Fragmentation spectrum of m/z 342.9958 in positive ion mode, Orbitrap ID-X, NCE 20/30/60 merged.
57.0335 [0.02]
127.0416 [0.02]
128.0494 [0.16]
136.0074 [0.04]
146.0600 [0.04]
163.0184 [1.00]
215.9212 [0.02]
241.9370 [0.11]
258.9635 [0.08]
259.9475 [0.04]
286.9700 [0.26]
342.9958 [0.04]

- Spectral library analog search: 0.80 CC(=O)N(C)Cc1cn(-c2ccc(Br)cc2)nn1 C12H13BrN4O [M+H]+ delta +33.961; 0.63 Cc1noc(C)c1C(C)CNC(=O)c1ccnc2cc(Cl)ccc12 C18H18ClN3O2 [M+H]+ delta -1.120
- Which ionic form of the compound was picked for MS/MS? [M+H]+
- Formula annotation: C12H12BrClN4O
- Seeing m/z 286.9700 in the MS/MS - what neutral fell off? C3H4O
- SMILES: CCC(=O)NCc1cn(-c2ccc(Br)cc2Cl)nn1
